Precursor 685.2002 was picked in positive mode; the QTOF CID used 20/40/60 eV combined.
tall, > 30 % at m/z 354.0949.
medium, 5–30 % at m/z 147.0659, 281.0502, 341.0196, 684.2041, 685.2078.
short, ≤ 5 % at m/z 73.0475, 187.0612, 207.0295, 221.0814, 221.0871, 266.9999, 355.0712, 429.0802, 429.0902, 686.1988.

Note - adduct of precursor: [2M+Na]+
Monoisotopic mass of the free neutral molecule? 331.1056
So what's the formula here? C17H17NO6
What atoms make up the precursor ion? C34H34N2NaO12+
MS2 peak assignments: 354.0949 C17H17NNaO6+, 207.0295 C10H7O5+
Tentative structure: O=C(O)C1CN(C(=O)c2occc2COc2ccccc2)CCO1
Compound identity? 4-[3-(phenoxymethyl)furan-2-carbonyl]morpholine-2-carboxylic acid
